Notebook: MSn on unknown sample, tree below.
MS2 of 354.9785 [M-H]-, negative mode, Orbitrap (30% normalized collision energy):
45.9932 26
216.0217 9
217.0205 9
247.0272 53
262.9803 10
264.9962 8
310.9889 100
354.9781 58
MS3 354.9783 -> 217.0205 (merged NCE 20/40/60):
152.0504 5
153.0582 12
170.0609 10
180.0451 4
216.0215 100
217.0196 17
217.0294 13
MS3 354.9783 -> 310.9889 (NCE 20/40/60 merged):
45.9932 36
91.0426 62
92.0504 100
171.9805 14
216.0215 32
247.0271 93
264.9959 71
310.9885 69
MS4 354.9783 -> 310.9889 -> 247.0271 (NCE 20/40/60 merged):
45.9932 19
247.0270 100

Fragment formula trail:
C13H8ClN2O6S- -(CO2)-> C12H8ClN2O4S-
1. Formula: C13H9ClN2O6S
2. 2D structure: Clc1ccc(S(=O)(=O)Nc2ccccc2C(=O)O)cc1[N+](=O)[O-]
